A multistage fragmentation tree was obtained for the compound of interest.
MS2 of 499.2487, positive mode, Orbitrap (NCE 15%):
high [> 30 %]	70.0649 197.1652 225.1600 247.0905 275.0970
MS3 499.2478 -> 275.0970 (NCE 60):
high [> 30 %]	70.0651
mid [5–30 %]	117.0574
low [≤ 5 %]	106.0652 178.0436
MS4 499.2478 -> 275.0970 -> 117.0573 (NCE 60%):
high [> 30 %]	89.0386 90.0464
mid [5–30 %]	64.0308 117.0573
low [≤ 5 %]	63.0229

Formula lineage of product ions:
C25H35N6O3S+ -(C12H20N2O2)-> C13H15N4OS+ -(C5H8N3OS)-> C8H7N+
Adduct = [M+H]+
Formula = C25H34N6O3S
Smiles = CNC(C)C(=O)NC(C(=O)N1CCCC1C(=O)Nc1snnc1-c1ccccc1)C1CCCCC1
